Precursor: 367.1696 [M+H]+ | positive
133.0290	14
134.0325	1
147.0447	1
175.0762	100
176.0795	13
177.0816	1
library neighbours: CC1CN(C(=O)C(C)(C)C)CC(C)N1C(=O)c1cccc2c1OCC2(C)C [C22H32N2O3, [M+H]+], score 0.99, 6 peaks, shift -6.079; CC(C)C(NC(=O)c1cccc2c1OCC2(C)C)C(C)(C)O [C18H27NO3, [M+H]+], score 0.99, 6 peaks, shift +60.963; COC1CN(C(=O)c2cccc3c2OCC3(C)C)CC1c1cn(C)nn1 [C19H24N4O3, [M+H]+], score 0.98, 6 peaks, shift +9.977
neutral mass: 366.1613
formula: C18H26N2O4S
rdbe: 7
smiles: CC1(C)COc2c(C(=O)N3CCC(CNS(C)(=O)=O)CC3)cccc21
instrument: Bruker timsTOF Pro 2
collision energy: 40 eV
ccs: 189.1
